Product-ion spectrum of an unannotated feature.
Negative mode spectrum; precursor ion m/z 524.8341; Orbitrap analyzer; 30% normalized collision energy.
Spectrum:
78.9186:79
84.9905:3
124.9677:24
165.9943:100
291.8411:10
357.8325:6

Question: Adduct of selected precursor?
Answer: [M-H]-
Question: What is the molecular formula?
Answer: C13H6Br2F6N2O2S
Question: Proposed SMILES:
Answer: Cc1nc(C(F)(F)F)c(C(=O)Nc2c(Br)cc(OC(F)(F)F)cc2Br)s1
Question: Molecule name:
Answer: Thifluzamide
